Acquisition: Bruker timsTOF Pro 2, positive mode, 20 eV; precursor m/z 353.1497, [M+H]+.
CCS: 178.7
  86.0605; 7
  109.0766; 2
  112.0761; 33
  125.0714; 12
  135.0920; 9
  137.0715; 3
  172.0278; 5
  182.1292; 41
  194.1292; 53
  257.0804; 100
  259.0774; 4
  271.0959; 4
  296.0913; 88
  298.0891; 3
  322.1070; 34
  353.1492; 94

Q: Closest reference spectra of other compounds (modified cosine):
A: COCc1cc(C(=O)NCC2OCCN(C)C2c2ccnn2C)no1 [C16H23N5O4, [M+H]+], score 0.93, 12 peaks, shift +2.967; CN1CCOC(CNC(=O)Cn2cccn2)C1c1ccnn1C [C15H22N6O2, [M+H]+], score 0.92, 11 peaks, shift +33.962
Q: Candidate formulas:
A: C15H21ClN6O2 (+2.8 ppm), C20H23ClF2O (+5.3 ppm), C13H20ClF3N6 (+9.7 ppm); 76 CHNOPSFCl formulas within 10 ppm
Q: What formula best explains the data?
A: C15H21ClN6O2
Q: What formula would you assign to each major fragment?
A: 322.1070 C14H17ClN5O2+, 296.0913 C12H15ClN5O2+, 257.0804 C10H14ClN4O2+, 194.1292 C10H16N3O+, 182.1292 C9H16N3O+, 135.0920 C8H11N2+, 125.0714 C6H9N2O+, 112.0761 C6H10NO+
Q: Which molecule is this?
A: 2-(4-chloro-1H-pyrazol-1-yl)-N-{[(2S,3S)-4-methyl-3-(1-methyl-1H-pyrazol-5-yl)morpholin-2-yl]methyl}acetamide
Q: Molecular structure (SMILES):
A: CN1CCOC(CNC(=O)Cn2cc(Cl)cn2)C1c1ccnn1C
